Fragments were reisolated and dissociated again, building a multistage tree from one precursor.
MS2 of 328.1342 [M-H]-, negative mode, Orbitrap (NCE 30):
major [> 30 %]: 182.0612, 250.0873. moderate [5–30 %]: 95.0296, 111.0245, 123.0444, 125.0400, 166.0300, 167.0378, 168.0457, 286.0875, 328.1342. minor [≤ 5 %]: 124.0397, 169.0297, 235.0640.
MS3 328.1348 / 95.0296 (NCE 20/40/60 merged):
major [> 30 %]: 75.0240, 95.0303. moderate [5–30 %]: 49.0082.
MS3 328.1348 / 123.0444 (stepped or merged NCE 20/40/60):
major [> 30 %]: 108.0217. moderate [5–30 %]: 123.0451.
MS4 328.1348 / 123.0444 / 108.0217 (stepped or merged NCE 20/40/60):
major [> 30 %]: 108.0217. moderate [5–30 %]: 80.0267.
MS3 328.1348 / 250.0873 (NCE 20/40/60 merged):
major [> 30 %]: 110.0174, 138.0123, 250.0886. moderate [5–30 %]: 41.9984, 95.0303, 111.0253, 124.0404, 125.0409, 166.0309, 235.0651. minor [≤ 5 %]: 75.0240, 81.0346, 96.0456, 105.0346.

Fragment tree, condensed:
C19H19FNO3-, minus C13H15NO3 gives C6H4F-
C19H19FNO3-, minus C3H7FO gives C16H12NO2-
Which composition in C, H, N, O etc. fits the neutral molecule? C19H20FNO3. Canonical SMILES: COc1ccc(C(=O)NCC(O)(c2ccccc2)C2CC2)cc1F.
